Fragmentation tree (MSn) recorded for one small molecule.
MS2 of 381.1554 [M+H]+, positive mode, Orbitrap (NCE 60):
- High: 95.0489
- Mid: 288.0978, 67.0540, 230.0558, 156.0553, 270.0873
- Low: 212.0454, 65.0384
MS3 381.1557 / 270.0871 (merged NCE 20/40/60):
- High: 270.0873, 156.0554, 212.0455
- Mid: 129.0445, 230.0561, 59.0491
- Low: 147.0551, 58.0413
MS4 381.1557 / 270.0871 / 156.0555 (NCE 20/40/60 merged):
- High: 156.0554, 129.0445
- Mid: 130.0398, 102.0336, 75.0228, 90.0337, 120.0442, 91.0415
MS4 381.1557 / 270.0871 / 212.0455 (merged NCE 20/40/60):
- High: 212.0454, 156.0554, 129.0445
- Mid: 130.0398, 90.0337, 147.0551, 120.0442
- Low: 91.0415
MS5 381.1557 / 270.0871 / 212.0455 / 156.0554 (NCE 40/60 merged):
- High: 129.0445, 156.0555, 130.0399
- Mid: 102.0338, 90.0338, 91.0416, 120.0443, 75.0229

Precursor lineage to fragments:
C20H21N4O4+, minus C6H9NO gives C14H12N3O3+, minus C5H6O3 gives C9H6N3+
C20H21N4O4+, minus C6H9NO gives C14H12N3O3+, minus C3H6O gives C11H6N3O2+, minus C2O2 gives C9H6N3+
Give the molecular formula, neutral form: C20H20N4O4
SMILES: COCCn1c(=O)c2cc(C(=O)NC(C)c3ccco3)nn2c2ccccc21
Compound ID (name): N-[1-(FURAN-2-YL)ETHYL]-5-(2-METHOXYETHYL)-4-OXO-4H,5H-PYRAZOLO[1,5-A]QUINOXALINE-2-CARBOXAMIDE
